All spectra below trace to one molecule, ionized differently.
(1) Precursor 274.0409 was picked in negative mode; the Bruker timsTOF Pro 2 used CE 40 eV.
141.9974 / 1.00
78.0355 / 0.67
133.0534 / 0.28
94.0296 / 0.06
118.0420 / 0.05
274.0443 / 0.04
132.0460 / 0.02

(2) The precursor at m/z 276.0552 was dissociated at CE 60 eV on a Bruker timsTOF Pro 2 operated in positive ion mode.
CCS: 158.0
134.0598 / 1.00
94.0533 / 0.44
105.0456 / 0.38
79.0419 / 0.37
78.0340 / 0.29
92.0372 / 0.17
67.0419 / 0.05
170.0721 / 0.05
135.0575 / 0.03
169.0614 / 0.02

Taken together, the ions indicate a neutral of 275.0482 from 274.0409 as [M-H]-; 275.0479 from 276.0552 as [M+H]+.
1. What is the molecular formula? C11H9N5O2S
2. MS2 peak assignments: from the [M-H]- precursor, 141.9974 C5H4NO2S-; 133.0534 C6H5N4-; 118.0420 C6H4N3-; 78.0355 C5H4N-
3. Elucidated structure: O=S(=O)(Nc1nc2ccccn2n1)c1cccnc1
